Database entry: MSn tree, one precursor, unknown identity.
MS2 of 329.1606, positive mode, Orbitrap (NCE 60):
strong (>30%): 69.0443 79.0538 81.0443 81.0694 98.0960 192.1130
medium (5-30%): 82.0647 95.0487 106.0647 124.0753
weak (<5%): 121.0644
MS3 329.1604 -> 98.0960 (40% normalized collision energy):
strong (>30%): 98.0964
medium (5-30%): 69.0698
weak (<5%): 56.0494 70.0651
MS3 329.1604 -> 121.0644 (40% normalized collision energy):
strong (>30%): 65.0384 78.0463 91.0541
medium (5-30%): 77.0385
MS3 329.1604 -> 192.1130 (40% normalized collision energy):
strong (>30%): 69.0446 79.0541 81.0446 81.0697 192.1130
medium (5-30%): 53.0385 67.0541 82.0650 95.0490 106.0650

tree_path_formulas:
C17H21N4O3+ -(C11H9N3O3)-> C6H12N+
C17H21N4O3+ -(C7H7NO2)-> C10H14N3O+
{"adduct": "[M+H]+", "formula": "C17H20N4O3", "smiles": "C1(Cn2cccn2)CCN(C(=O)Nc2ccc3c(c2)OCO3)CC1"}
